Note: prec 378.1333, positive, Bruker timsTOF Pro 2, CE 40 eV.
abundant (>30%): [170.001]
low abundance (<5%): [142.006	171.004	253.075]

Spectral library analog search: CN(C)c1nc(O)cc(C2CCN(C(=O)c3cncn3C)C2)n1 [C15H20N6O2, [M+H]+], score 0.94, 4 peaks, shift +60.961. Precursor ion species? [M+H]+. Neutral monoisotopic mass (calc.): 377.1255. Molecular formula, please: C17H20ClN5O3. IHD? 10. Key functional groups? amide, methoxy, pyridine, piperidine, pyrazole, aryl chloride. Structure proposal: c1(C(=O)NC)ccn(C2CCCN(C(=O)c3cnc(OC)c(Cl)c3)C2)n1.
